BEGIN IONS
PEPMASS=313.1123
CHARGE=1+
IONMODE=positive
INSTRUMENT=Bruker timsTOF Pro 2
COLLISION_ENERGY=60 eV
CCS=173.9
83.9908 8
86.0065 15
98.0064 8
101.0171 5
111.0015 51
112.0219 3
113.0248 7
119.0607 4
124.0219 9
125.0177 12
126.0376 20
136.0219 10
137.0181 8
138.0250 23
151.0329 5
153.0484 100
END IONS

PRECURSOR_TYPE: [M+H]+
Monoisotopic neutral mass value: 312.1045
Which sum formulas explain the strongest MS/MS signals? 153.0484 C7H9N2S+, 138.0250 C6H6N2S+, 126.0376 C6H8NS+, 111.0015 C4H3N2S+, 86.0065 C3H4NS+
Assignment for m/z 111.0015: C4H3N2S+
Give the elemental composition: C16H16N4OS
Compound: 3-(3-methylphenyl)-5-[1-(1,3-thiazol-2-yl)pyrrolidin-2-yl]-1,2,4-oxadiazole
Translate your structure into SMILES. Cc1cccc(-c2noc(C3CCCN3c3nccs3)n2)c1
